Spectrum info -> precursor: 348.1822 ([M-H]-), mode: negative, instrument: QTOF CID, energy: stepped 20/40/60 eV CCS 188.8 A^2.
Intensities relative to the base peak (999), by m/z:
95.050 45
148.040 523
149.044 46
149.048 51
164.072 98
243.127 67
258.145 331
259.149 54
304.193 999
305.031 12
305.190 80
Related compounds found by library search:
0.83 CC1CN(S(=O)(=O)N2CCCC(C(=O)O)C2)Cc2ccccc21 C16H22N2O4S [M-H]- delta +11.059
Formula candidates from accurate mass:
C19H27NO5 (+1.6 ppm), C12H25ClFN9 (-3.1 ppm), C14H28ClF4N3 (-3.8 ppm), C12H27F4N5S (-8.2 ppm), C15H23N7O3 (+9.3 ppm); 30 CHNOPSFCl formulas within 10 ppm
Assigned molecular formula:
C19H27NO5
Identify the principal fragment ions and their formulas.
304.193 C18H26NO3-, 164.072 C9H10NO2-, 149.048 C8H7NO2-, 148.040 C8H6NO2-, 95.050 C6H7O-
Count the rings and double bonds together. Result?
7
What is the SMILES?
CCOC1CC(NC(=O)c2c(C)coc2CC(=O)O)C12CCCCC2
